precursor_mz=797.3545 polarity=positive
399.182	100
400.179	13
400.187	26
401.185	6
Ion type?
[2M+H]+
Give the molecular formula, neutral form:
C24H22N4O2
Instrument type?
Bruker timsTOF Pro 2
Collision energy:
20 eV
CCS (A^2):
289.3
